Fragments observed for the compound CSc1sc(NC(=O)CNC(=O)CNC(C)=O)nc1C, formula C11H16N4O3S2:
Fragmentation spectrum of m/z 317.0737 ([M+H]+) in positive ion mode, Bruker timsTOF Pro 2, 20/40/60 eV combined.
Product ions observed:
- strong (> 30 %): 161.0211 [C5H9N2S2+]
- medium (5–30 %): 100.0397 [C4H6NO2+] 113.0172 [C4H5N2S+] 145.9972 [C4H6N2S2+] 201.0161 [C7H9N2OS2+] 218.0426 [C7H12N3OS2+] 299.0638 [C11H15N4O2S2+] 317.0742 [C11H17N4O3S2+]
- weak (≤ 5 %): 128.9706 [C4H3NS2+] 143.9941 [C5H6NS2+] 173.0210 [C6H9N2S2+] 275.0635 [C9H15N4O2S2+]
CCS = 167.7
